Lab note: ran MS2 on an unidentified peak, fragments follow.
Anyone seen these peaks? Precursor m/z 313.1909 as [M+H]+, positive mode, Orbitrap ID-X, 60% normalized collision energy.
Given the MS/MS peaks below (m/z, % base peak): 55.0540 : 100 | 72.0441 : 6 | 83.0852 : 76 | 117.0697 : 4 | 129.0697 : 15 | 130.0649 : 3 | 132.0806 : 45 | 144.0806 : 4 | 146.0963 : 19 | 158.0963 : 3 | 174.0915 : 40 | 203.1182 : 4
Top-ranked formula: C19H24N2O2
Assign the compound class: Organoheterocyclic compounds / Tetrahydroisoquinolines
Compound: Praziquantel
Proposed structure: O=C(C1CCCCC1)N1CC(=O)N2CCc3ccccc3C2C1
